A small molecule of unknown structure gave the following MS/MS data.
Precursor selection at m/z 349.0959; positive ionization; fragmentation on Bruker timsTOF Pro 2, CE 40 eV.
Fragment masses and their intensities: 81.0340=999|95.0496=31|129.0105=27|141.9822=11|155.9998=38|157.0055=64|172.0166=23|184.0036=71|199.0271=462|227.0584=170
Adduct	[M+H]+
Neutral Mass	348.0877
Precursor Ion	C17H18ClN2O4+
Formula	C17H17ClN2O4
Rdbe	10
Smiles	CCOc1c(Cl)cc(-c2noc(CCc3ccco3)n2)cc1OC
